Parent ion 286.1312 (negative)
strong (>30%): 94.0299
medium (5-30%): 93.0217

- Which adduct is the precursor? [M-H]-
- Which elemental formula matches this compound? C14H17N5O2
- Which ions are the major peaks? 94.0299 C5H4NO-
- Rings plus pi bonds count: 9
- Functional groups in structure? amide; pyridine; pyrimidine
- Structure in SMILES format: Cc1cc(CNC(=O)c2ccc(O)nc2)nc(N(C)C)n1
- Instrument: Bruker timsTOF Pro 2
- Collision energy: 40 eV
- CCS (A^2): 182.1
